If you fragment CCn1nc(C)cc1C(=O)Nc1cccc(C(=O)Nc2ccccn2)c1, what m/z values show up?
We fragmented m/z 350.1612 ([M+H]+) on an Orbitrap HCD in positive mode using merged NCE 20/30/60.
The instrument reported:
[78.0337,7] C5H4N+
[96.0443,31]
[127.0502,12]
[137.0709,62] C7H9N2O+
[143.0730,10]
[144.0808,10]
[146.0237,13] C8H4NO2+
[173.0712,20]
[237.1136,13] C14H13N4+
[256.1081,100] C14H14N3O2+
[332.1506,28] C19H18N5O+
[350.1610,55] C19H20N5O2+
